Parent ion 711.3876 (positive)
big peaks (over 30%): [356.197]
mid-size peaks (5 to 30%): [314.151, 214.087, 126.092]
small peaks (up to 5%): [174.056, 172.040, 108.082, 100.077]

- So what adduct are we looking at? [2M+H]+
- MONOISOTOPIC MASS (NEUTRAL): 355.1896
- Best-fit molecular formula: C20H25N3O3
- Determine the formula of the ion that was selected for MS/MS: C40H51N6O6+
- Assigned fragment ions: 356.197 C20H26N3O3+, 314.151 C17H20N3O3+, 214.087 C13H12NO2+, 126.092 C7H12NO+
- Determine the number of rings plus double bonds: 10
- Identify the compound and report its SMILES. CCCOc1nc2ccccc2cc1C(=O)N1CC(N2CCC(O)C2)C1
- MS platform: Bruker timsTOF Pro 2
- Collision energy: 20/40/60 eV combined
- CCS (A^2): 266.8
